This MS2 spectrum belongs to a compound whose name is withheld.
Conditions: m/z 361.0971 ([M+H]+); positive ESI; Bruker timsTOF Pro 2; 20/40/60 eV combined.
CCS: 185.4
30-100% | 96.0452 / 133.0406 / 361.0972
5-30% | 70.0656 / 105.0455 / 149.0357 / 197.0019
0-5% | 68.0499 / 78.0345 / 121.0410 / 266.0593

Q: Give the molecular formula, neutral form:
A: C16H16N4O4S
Q: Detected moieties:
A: sulfonamide, benzene ring, pyridine, pyrrolidine, imidazole
Q: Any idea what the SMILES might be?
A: O=c1[nH]c2ccc(S(=O)(=O)N3CCC(Oc4cccnc4)C3)cc2[nH]1
